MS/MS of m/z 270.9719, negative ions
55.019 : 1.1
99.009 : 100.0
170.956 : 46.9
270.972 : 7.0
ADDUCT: [M-H]-
NEUTRAL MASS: 271.9797
FORMULA: C9H9BrN2O3
RDBE: 6
CLASS: N-arylamides
GROUPS: carboxylic acid, amide, pyridine, aryl bromide
NAME: Bikinin
SMILES: O=C(O)CCC(=O)Nc1ccc(Br)cn1
INSTRUMENT: Orbitrap ID-X
COLLISION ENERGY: NCE 15%
